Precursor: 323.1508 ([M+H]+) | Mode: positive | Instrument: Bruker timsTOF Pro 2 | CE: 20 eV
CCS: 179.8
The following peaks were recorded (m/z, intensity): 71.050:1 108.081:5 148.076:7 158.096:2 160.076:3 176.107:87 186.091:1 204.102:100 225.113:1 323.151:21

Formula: C18H18N4O2
Name: N-(3-{[(5-cyanopyridin-2-yl)amino]methyl}phenyl)oxolane-2-carboxamide
Smiles: N#Cc1ccc(NCc2cccc(NC(=O)C3CCCO3)c2)nc1
